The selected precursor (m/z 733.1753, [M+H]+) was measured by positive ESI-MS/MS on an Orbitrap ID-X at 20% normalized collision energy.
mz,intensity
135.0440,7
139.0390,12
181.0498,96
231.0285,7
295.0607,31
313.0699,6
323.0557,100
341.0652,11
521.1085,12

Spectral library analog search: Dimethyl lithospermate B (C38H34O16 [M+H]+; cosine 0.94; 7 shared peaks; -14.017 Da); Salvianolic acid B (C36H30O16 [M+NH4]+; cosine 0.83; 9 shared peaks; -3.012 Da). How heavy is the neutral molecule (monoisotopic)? 732.1690. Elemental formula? C37H32O16. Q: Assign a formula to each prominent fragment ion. 521.1085 C27H21O11+, 341.0652 C18H13O7+, 323.0557 C18H11O6+, 295.0607 C17H11O5+, 231.0285 C12H7O5+, 181.0498 C9H9O4+, 139.0390 C7H7O3+, 135.0440 C8H7O2+. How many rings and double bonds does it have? 22. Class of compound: 2-arylbenzofuran flavonoids. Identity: 9''-Methyl salvianolate B. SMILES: COC(=O)C(Cc1ccc(O)c(O)c1)OC(=O)C1c2c(C=CC(=O)OC(Cc3ccc(O)c(O)c3)C(=O)O)ccc(O)c2OC1c1ccc(O)c(O)c1.
